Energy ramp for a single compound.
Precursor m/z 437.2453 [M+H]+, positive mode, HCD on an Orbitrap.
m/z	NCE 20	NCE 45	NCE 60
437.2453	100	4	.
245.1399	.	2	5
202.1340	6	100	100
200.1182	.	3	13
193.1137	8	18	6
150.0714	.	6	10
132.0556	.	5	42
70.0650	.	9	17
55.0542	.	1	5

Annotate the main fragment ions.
193.1137 C11H14FN2+, 150.0714 C9H9FN+, 132.0556 C7H6N3+, 70.0650 C4H8N+
Provide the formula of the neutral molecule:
C24H29FN6O
Identify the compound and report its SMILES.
C1CC(C)CCN1c1ccc(-c2noc(CN3CCN(c4ccccc4F)CC3)n2)cn1
